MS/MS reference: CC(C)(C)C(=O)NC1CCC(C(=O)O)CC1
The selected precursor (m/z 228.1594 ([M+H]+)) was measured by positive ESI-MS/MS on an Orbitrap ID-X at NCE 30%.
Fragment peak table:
small peaks | 85.0645,109.0646,127.0751,210.1490
mid-size peaks | 84.0805,182.1540,228.1596
big peaks | 57.0697,81.0696,102.0911,126.0911
